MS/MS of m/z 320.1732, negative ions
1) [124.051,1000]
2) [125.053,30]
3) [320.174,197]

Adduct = [M-H]-
Candidate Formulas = C15H23N5O3 (+1.2 ppm), C10H24ClN9O (+3.9 ppm), C9H24N9O2P (+4.4 ppm), C14H27NO7 (+5.4 ppm), C13H20FN9 (-6.5 ppm); 16 CHNOPSFCl formulas within 10 ppm
Formula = C15H23N5O3
Groups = amide; methoxy; urea; pyrimidine
Smiles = COc1nccc(NC(=O)NCC2(C(=O)N(C)C)CCCC2)n1
Instrument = Bruker timsTOF Pro 2
Collision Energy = 20 eV
Ccs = 179.2
